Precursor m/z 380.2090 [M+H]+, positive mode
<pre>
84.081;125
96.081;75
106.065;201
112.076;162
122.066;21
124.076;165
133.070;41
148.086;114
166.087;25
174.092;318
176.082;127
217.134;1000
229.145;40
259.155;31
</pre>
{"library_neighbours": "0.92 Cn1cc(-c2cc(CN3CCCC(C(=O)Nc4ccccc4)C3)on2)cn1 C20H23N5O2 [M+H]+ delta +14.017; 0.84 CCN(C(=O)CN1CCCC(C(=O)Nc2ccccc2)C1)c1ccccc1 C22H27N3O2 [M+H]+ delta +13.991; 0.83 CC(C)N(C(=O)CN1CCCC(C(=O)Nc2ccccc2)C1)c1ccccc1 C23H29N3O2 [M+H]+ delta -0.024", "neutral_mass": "379.2008", "candidate_formulas": "C21H25N5O2 (+2.4 ppm), C17H30FNO7 (+2.9 ppm), C19H35Cl2NO2 (-7.3 ppm); 43 CHNOPSFCl formulas within 10 ppm", "formula": "C21H25N5O2", "precursor_ion": "C21H26N5O2+", "rdbe": "12", "smiles": "Cc1c(-c2cc(CN3CCCC(C(=O)Nc4ccccc4)C3)on2)cnn1C", "name": "1-{[3-(1,5-dimethyl-1H-pyrazol-4-yl)-1,2-oxazol-5-yl]methyl}-N-phenylpiperidine-3-carboxamide", "instrument": "Bruker timsTOF Pro 2", "collision_energy": "40 eV", "ccs": "203.9"}
